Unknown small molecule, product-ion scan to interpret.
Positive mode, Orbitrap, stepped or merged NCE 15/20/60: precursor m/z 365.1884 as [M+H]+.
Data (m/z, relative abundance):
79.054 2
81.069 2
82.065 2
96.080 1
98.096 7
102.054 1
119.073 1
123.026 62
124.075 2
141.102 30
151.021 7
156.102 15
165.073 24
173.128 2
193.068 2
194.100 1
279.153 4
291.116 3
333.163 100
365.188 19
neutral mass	364.1821
precursor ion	C19H29N2O3S+
fragments	333.163 C18H25N2O2S+, 279.153 C15H23N2OS+, 165.073 C10H13S+, 156.102 C8H14NO2+, 151.021 C8H7OS+, 141.102 C7H13N2O+, 123.026 C7H7S+, 98.096 C6H12N+
neutral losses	CH4O (methanol) to 333.163
formula	C19H28N2O3S
rdbe	7
groups	amide; methoxy; carbamate; thioether; benzene ring; piperidine
smiles	COC(=O)N1CCC(CNC(=O)Cc2ccc(SC(C)C)cc2)CC1
